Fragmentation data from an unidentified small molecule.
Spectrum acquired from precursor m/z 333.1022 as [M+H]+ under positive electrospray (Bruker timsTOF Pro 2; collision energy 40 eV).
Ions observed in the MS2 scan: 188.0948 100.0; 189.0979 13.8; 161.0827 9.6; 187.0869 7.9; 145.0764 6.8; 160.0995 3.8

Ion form [M+H]+; neutral M computed as 333.1022 - 1.0073 = 332.0949.
82 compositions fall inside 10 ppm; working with C15H16N4O3S (+1.8 ppm; RDBE 10).
Top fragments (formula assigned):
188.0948 C11H12N2O+, loss of C4H5N2O2S
187.0869 C11H11N2O+, loss of C4H6N2O2S
160.0995 C10H12N2+, loss of C5H5N2O3S
145.0764 C9H9N2+, loss of C6H8N2O3S
Best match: CCc1cc(=O)c2cc(NS(=O)(=O)c3cn(C)cn3)ccc2[nH]1 [C15H16N4O3S]
